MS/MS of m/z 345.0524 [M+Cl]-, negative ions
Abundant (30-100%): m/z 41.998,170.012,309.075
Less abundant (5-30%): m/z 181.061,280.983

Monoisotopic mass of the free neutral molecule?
310.0833
Formula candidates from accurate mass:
C13H15ClN4O3 (-0.9 ppm), C11H11FN6O4 (+1.3 ppm), C7H15F4N4O3P (+3.9 ppm), C16H13F3O3 (+4.3 ppm); 34 CHNOPSFCl formulas within 5 ppm
Formula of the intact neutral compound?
C13H15ClN4O3
For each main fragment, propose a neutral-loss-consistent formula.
309.075 C13H14ClN4O3-, 181.061 C8H9N2O3-, 170.012 C6H5ClN3O-, 41.998 CNO-
Calc. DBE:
8
Proposed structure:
CC(C)N1C(=O)CC(NC(=O)Nc2cncc(Cl)c2)C1=O
Which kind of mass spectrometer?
Orbitrap ID-X
CE:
NCE 20%
